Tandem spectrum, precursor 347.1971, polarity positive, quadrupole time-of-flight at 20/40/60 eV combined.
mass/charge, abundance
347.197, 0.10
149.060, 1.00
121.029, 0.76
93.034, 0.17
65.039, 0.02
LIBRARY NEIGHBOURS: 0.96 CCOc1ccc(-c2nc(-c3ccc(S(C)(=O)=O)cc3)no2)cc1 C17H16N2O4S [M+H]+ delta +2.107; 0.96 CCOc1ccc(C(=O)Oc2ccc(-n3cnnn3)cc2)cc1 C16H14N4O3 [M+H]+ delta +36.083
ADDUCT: [M+H]+
FORMULA: C19H26N2O4
PRECURSOR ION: C19H27N2O4+
RDBE: 8
SMILES: CCOc1ccc(C(=O)N2CCC(NC(=O)C3CCCO3)CC2)cc1
